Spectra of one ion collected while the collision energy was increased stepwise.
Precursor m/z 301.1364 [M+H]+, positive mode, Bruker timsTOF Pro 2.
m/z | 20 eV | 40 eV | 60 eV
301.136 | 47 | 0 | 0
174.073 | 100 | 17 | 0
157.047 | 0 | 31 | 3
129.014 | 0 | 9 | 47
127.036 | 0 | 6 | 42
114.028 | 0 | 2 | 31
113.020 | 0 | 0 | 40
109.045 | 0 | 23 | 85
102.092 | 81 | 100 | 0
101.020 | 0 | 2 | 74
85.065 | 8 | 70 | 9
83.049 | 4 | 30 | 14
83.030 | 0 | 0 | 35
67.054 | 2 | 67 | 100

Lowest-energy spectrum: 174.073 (C8H10F2NO+) on top. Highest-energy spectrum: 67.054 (C5H7+) on top.
formula: C14H18F2N2O3
smiles: O=C(NCCOc1ccc(F)cc1F)NCC1CCOC1
